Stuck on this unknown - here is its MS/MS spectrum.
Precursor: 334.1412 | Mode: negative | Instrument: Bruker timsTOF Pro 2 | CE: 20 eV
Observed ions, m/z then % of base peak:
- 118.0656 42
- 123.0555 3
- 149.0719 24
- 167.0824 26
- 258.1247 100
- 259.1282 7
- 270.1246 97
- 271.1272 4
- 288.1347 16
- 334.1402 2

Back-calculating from [M+HCOO]-, 334.1412 - 44.9982 yields a neutral mass of 289.1430 Da.
Taking C15H19N3O3 from the 19 candidates at 10 ppm (+1.2 ppm error, RDBE 8).
My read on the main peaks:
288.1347 C15H18N3O3-, loss of formic acid from the adduct (CH2O2)
270.1246 C15H16N3O2-, loss of CH4O3
258.1247 C14H16N3O2-, loss of C2H4O3
167.0824 C8H11N2O2-, loss of C8H9NO3
149.0719 C8H9N2O-, loss of C8H11NO4
123.0555 C6H7N2O-, loss of C10H13NO4
118.0656 C8H8N-, loss of C8H12N2O5
Give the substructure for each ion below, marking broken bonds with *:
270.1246 *CC(NC(=O)NCc1c(C)noc1C)c1ccccc1
258.1247 *C(NC(=O)NCc1c(C)noc1C)c1ccccc1
149.0719 *NC(=O)NC(*)c1ccccc1
123.0555 *NCc1c(C)noc1C
The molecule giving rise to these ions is Cc1noc(C)c1CNC(=O)NC(CO)c1ccccc1 (C15H19N3O3).
